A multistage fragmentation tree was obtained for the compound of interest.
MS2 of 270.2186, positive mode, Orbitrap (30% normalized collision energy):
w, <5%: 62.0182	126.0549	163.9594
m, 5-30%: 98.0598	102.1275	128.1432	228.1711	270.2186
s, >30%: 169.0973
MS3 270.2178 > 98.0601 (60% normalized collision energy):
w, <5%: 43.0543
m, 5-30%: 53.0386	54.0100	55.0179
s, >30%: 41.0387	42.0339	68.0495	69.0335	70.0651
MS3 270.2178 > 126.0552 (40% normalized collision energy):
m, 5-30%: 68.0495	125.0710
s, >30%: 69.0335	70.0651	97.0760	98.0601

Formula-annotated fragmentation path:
C14H28N3O2+ -(C9H20N2O)-> C5H8NO+
C14H28N3O2+ -(C8H20N2)-> C6H8NO2+
Q: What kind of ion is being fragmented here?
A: [M+H]+
Q: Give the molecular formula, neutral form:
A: C14H27N3O2
Q: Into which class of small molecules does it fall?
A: Amino acids, peptides, and analogues
Q: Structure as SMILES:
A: CC(C)N(CCNC(=O)CN1CCCC1=O)C(C)C
Q: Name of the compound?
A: pramiracetam
